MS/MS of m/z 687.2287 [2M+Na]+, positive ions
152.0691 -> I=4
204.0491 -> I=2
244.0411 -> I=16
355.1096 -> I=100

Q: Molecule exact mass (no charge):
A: 332.1195
Q: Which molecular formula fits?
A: C17H20N2O3S
Q: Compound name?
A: (2R)-1-[4-(1,3-benzothiazol-2-yl)butanoyl]piperidine-2-carboxylic acid
Q: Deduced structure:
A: O=C(O)C1CCCCN1C(=O)CCCc1nc2ccccc2s1
Q: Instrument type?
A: Bruker timsTOF Pro 2
Q: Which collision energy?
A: 40 eV
Q: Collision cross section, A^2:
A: 244.9
